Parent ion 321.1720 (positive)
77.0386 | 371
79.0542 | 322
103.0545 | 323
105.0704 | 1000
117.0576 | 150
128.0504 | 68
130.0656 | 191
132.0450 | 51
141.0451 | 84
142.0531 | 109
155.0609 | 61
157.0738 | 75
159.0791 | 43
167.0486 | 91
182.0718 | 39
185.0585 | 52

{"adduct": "[M+H]+", "candidate_formulas": "C18H25ClN2O (-2.6 ppm), C19H20N4O (+3.2 ppm), C14H20F4N4 (+7.2 ppm), C12H17FN10 (+8.0 ppm); 28 CHNOPSFCl formulas within 10 ppm", "formula": "C19H20N4O", "fragments": "105.0704 C8H9+, 103.0545 C8H7+, 77.0386 C6H5+", "diagnostic_ions": "77.0386 = phenyl", "smiles": "Cn1cc(-c2ccccc2)c(NC(=O)NCCc2ccccc2)n1", "instrument": "Bruker timsTOF Pro 2", "collision_energy": "60 eV", "ccs": "175.1"}
